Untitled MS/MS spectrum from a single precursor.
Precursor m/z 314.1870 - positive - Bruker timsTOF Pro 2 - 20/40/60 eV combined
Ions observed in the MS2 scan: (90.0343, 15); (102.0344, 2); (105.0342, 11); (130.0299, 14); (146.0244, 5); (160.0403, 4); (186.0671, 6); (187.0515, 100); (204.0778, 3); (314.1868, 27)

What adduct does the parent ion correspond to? [M+H]+. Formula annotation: C18H23N3O2. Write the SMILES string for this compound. Cc1nnc(-c2ccccc2C(=O)NC2CCC(C)(C)CC2)o1.
